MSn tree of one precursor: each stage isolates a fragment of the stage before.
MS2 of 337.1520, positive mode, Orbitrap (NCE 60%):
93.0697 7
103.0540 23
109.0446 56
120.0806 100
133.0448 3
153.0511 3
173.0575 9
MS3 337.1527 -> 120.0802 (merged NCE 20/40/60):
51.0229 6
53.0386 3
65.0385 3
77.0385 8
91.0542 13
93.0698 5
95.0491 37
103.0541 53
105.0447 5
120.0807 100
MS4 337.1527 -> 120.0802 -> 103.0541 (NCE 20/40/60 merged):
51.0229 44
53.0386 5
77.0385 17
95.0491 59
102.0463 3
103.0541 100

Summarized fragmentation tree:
C18H20F3N2O+ -(C10H10F3NO)-> C8H10N+ -(H3N)-> C8H7+
Q: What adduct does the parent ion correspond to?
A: [M+H]+
Q: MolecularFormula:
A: C18H19F3N2O
Q: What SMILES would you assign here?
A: NC(CNC(=O)CC(c1ccccc1)C(F)(F)F)c1ccccc1
